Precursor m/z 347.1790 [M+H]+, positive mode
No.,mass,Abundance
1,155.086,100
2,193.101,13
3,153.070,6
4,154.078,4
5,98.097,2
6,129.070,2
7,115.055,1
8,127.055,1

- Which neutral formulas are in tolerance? C19H26N2O2S (+0.6 ppm), C13H28F2N2O4S (-6.0 ppm), C16H27ClF4O (+8.9 ppm), C15H27F4O2P (+9.4 ppm); 56 CHNOPSFCl formulas within 10 ppm
- Formula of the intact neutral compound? C19H26N2O2S
- Precursor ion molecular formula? C19H27N2O2S+
- Groups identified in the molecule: tertiary amine, sulfonamide, benzene ring, piperidine
- Putative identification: N-({1-[1-(naphthalen-2-yl)ethyl]piperidin-3-yl}methyl)methanesulfonamide
- Molecular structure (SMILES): CC(c1ccc2ccccc2c1)N1CCCC(CNS(C)(=O)=O)C1
- Instrument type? Bruker timsTOF Pro 2
- Collision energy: 40 eV
- Collision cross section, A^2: 183.6
